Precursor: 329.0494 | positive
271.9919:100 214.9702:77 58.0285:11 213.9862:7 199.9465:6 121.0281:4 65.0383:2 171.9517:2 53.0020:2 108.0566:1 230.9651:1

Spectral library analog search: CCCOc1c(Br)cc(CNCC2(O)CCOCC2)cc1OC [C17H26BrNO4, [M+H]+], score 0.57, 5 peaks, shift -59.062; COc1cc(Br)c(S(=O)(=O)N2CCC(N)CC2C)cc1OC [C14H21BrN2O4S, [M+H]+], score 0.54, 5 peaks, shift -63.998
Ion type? [M+H]+
Monoisotopic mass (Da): 328.0423
Identify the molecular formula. C13H17BrN2O3
Peak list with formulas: 271.9919 C10H11BrNO3+; 214.9702 C8H8BrO2+; 213.9862 C8H9BrNO+; 199.9465 C7H5BrO2+; 58.0285 C2H4NO+
Equivalents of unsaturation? 6
Which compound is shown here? 2-{2-bromo-4-[(cyclopropylamino)methyl]-6-methoxyphenoxy}acetamide
Identify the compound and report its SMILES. COc1cc(CNC2CC2)cc(Br)c1OCC(N)=O
MS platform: Orbitrap ID-X
Energy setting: stepped or merged NCE 15/20/60
